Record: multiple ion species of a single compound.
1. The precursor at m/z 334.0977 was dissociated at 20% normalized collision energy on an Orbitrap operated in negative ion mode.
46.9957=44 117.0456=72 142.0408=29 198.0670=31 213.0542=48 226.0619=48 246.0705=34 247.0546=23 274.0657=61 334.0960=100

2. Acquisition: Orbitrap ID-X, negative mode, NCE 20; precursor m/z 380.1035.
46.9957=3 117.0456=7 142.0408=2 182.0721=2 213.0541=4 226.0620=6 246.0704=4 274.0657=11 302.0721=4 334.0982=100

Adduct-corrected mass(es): 335.1050 from 334.0977 as [M-H]-, 335.1053 from 380.1035 as [M+HCOO]-.
Based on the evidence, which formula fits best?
C14H17N5O3S
Peak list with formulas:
from the [M-H]- precursor, 46.9957 CH3S-
SMILES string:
COC(=O)C(CCSC)NC(=O)c1ccc(-n2cnnn2)cc1
